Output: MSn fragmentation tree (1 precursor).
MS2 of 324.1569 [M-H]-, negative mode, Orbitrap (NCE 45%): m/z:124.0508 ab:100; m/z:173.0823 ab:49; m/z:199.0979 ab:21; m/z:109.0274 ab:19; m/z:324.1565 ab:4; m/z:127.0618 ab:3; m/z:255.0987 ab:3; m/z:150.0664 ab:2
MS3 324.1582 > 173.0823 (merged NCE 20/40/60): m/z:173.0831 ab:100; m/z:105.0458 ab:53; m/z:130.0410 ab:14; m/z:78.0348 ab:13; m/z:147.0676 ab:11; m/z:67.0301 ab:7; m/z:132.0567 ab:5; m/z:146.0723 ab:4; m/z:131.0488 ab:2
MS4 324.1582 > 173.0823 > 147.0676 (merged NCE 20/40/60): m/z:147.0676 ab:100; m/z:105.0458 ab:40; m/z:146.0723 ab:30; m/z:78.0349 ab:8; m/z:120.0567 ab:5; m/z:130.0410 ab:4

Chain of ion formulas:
C16H18N7O- -(C7H9N3O)-> C9H9N4- -(C2H2)-> C7H7N4-
formula: C16H19N7O
smiles: COc1cc(N2CCN(c3ncnc4cc(C)[nH]c34)CC2)ncn1
